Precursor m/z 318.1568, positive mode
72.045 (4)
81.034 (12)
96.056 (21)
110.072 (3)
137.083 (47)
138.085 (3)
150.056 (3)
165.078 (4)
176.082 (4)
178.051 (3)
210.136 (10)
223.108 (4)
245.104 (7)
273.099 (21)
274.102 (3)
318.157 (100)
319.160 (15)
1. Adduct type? [M+H]+
2. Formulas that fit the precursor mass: C8H25ClN7O2P (-0.2 ppm), C15H19N5O3 (+2.3 ppm), C12H25F2NO4S (+7.2 ppm), C15H22ClF2N3 (+7.9 ppm); 31 CHNOPSFCl formulas within 10 ppm
3. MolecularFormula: C15H19N5O3
4. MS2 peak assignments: 273.099 C13H13N4O3+, 245.104 C12H13N4O2+, 223.108 C11H15N2O3+, 210.136 C9H16N5O+, 165.078 C7H9N4O+, 137.083 C6H9N4+, 96.056 C4H6N3+, 81.034 C5H5O+
5. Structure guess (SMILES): Cc1nnc2n1CC(C(=O)N(C)C)N(C(=O)Cc1ccoc1)C2
6. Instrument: Bruker timsTOF Pro 2
7. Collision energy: stepped 20/40/60 eV
8. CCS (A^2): 169.6
